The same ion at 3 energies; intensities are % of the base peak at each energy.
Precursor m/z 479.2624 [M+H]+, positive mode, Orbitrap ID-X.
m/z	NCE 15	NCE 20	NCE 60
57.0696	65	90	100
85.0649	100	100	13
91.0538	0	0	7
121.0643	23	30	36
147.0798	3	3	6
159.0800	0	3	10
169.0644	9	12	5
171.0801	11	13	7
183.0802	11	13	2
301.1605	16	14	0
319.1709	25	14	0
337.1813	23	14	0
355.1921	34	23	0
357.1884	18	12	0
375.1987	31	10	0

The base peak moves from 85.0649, C5H9O+, at the lowest energy to 57.0696, C4H9+, at the highest.
Major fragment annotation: 357.1884 C19H27F2O4+; 319.1709 C19H24FO3+; 159.0800 C11H11O+; 121.0643 C8H9O+; 85.0649 C5H9O+; 57.0696 C4H9+. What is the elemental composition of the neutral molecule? C27H36F2O5. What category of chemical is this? Steroids and steroid derivatives / Pregnane steroids. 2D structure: CCCCC(=O)OCC(=O)C1C(C)CC2C3CC(F)C4=CC(=O)C=CC4(C)C3(F)C(O)CC21C. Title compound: diflucortolone valerate.
